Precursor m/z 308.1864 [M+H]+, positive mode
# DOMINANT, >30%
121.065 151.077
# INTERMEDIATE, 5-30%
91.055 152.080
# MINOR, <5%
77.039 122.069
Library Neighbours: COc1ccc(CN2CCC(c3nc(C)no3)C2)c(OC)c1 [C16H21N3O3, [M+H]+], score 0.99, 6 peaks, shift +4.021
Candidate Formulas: C18H21N5 (-1.9 ppm), C17H25NO4 (+2.5 ppm), C15H30FNS2 (-4.1 ppm), C17H26ClN3 (-7.8 ppm), C12H23F2N5O2 (-9.3 ppm); 15 CHNOPSFCl formulas within 10 ppm
Formula: C17H25NO4
Fragments: 151.077 C9H11O2+, 121.065 C8H9O+, 91.055 C7H7+, 77.039 C6H5+
Diagnostic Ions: 121.065 = methoxybenzyl; 91.055 = benzyl/tropylium; 77.039 = phenyl
Groups: amide, methoxy, benzene ring
Smiles: COc1ccc(CN(C)C(=O)C2CCCOC2C)c(OC)c1
Instrument: Bruker timsTOF Pro 2
Collision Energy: 40 eV
Ccs: 170.7
